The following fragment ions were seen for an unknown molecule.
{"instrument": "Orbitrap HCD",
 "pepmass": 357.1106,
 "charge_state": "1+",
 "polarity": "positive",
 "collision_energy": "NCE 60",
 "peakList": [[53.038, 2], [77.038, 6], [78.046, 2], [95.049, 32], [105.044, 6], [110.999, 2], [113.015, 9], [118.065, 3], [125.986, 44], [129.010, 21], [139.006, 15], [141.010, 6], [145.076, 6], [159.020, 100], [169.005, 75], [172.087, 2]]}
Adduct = [M+H]+
Precursor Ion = C18H18ClN4O2+
Formula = C18H17ClN4O2
Groups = amide, methoxy, benzene ring, aryl chloride
Smiles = COc1cc(Cl)cc(C(=O)NCCc2cnn(-c3ccccc3)n2)c1
